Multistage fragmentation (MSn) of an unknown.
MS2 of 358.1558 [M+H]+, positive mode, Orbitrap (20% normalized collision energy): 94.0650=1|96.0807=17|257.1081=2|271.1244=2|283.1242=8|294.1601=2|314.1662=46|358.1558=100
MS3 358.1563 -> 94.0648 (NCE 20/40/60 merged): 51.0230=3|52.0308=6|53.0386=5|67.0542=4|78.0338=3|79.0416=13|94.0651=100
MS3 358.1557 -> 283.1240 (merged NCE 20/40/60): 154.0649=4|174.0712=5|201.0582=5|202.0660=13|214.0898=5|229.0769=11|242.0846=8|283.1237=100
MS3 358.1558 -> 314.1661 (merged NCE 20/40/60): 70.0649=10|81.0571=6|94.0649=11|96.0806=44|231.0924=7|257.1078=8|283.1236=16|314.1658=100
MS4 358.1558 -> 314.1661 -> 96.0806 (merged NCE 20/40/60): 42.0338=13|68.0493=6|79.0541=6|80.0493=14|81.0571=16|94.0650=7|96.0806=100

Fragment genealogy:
C19H21FN3O3+ -(C13H13FN2O3)-> C6H8N+
C19H21FN3O3+ -(C2H5NO2)-> C17H16FN2O+
C19H21FN3O3+ -(CO2)-> C18H21FN3O+ -(C12H11FN2O)-> C6H10N+
FORMULA: C19H20FN3O3
CLASS: Organoheterocyclic compounds > Quinolines and derivatives > Quinoline carboxylic acids
SMILES: CN1CC2CC1CN2c1cc2c(cc1F)c(=O)c(C(=O)O)cn2C1CC1
NAME: Danofloxacin
